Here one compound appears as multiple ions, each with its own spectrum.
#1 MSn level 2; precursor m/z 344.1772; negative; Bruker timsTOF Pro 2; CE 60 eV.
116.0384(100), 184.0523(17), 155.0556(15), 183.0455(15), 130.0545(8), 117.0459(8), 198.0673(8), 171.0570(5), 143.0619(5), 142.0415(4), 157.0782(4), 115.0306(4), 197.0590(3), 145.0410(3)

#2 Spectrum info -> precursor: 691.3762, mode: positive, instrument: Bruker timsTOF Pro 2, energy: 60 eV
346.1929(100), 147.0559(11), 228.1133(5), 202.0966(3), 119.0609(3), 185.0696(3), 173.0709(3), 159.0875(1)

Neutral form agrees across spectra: 345.1845 from 344.1772 as [M-H]-, 345.1845 from 691.3762 as [2M+H]+.
Write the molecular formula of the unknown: C22H23N3O
Which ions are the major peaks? from the [M-H]- precursor, 198.0673 C11H8N3O-, 184.0523 C10H6N3O-, 183.0455 C10H5N3O-, 117.0459 C7H5N2-, 116.0384 C7H4N2-
Structure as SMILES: C1(c2ccccc2C)CC(N(C(=O)c2cnc3cc[nH]c3c2)C2CC2)C1
